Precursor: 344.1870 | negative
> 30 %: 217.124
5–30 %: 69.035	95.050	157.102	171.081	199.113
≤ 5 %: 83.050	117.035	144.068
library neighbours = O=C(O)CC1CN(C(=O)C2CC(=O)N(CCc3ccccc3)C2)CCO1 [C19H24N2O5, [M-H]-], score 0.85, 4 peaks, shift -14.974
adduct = [M-H]-
neutral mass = 345.1940
formula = C20H27NO4
precursor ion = C20H26NO4-
fragments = 217.124 C14H17O2-; 199.113 C14H15O-; 171.081 C12H11O-; 95.050 C6H7O-; 69.035 C4H5O-
rdbe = 8
groups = carboxylic acid, amide, benzene ring, morpholine
smiles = O=C(O)CC1CN(C(=O)CC2CCC(c3ccccc3)CC2)CCO1
instrument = Bruker timsTOF Pro 2
collision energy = 60 eV
ccs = 185.0
